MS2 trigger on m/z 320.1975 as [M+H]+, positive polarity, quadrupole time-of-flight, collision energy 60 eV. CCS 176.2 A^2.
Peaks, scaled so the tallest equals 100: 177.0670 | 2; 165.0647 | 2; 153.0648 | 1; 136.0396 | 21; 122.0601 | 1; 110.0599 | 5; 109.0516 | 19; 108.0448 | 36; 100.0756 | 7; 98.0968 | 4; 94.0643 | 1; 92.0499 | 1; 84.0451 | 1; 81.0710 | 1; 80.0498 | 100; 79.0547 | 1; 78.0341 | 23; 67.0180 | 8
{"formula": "C17H25N3O3", "groups": "amide; tertiary amine; pyridine; piperidine; morpholine", "smiles": "Cn1ccc(C(=O)N2CCC(CN3CCOCC3)CC2)cc1=O", "name": "1-methyl-4-{4-[(morpholin-4-yl)methyl]piperidine-1-carbonyl}-1,2-dihydropyridin-2-one"}
